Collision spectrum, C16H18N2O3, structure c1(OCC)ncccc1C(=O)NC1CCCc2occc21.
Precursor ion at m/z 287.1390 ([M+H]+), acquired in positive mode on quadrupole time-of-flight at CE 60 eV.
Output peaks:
66.034:2[C4H4N+] 77.039:100[C6H5+] 79.055:6[C6H7+] 81.034:2[C5H5O+] 91.055:74[C7H7+] 93.070:25[C7H9+] 94.029:27[C5H4NO+] 103.055:51[C8H7+] 119.050:3[C8H7O+] 121.065:52[C8H9O+] 122.024:32[C6H4NO2+]
CCS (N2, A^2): 169.7
